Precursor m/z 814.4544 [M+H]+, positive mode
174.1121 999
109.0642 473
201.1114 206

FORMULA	C41H67NO15
PRECURSOR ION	C41H68NO15+
FRAGMENTS	201.1114 C10H17O4+; 174.1121 C8H16NO3+; 109.0642 C7H9O+
NAME	Midecamycin
SMILES	CCC(=O)OC1CC(=O)OC(C)CC=CC=CC(O)C(C)CC(CC=O)C(OC2OC(C)C(OC3CC(C)(O)C(OC(=O)CC)C(C)O3)C(N(C)C)C2O)C1OC
INSTRUMENT	Orbitrap ID-X
COLLISION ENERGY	NCE 20%
